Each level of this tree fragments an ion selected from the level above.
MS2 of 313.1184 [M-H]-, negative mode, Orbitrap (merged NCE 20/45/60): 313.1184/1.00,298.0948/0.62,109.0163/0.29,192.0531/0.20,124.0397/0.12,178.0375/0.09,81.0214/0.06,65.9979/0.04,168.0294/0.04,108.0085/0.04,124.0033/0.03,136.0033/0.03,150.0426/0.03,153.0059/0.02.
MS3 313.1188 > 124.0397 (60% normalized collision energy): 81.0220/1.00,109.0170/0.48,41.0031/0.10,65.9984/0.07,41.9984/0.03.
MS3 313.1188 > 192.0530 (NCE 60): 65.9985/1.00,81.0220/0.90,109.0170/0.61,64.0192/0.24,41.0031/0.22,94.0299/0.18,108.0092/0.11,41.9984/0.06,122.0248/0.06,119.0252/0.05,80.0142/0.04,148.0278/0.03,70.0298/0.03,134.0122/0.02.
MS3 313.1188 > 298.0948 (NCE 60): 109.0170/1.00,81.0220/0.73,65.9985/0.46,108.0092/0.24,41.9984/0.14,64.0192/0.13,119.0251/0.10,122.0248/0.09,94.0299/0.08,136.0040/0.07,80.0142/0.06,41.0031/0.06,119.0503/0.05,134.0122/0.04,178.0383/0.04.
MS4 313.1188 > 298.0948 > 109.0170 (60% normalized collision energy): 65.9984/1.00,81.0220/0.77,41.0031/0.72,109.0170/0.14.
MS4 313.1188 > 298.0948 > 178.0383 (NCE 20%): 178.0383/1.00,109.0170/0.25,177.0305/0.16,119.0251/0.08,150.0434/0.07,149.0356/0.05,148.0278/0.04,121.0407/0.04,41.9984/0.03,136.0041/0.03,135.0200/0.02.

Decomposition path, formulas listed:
C17H17N2O4- -(C11H11NO2)-> C6H6NO2-
C17H17N2O4- -(C8H9O)-> C9H8N2O3-
C17H17N2O4- -(CH3)-> C16H14N2O4- -(C11H11NO2)-> C5H3NO2-
C17H17N2O4- -(CH3)-> C16H14N2O4- -(C8H8O)-> C8H6N2O3-
{"formula": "C17H18N2O4", "smiles": "COc1c[nH]c(C(=O)N2CCOC(c3ccccc3)C2)cc1=O"}
